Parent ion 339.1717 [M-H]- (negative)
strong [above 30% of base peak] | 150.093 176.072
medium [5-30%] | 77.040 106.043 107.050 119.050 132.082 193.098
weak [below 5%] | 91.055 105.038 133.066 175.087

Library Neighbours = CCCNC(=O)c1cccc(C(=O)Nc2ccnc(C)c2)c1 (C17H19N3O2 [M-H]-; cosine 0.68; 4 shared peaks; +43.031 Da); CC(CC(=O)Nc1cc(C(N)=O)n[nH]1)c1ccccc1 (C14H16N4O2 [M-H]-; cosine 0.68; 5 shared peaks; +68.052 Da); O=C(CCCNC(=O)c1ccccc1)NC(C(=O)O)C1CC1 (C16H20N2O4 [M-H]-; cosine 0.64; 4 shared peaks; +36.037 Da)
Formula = C20H24N2O3
Rdbe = 10
Groups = phenol, urea, benzene ring
Name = 1-[3-(4-hydroxyphenyl)propyl]-3-(2-phenyloxolan-3-yl)urea
Smiles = O=C(NCCCc1ccc(O)cc1)NC1CCOC1c1ccccc1
Instrument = Bruker timsTOF Pro 2
Collision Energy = 40 eV
Ccs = 182.9
